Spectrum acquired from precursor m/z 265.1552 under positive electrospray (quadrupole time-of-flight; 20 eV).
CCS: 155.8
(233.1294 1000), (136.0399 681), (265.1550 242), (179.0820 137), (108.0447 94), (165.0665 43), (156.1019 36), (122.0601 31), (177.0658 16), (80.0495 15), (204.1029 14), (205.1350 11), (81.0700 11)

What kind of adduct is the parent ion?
[M+H]+
Anyone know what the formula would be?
C14H20N2O3
Functional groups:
amide, methoxy
Give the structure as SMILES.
COC1CCCN(C(=O)c2ocnc2C2CC2)CC1
What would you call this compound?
1-(4-cyclopropyl-1,3-oxazole-5-carbonyl)-4-methoxyazepane
